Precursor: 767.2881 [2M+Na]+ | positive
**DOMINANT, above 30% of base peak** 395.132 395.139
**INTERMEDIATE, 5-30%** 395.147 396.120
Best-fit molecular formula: C20H21FN2O4
Instrument: Bruker timsTOF Pro 2
Energy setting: 20 eV
CCS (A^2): 264.8
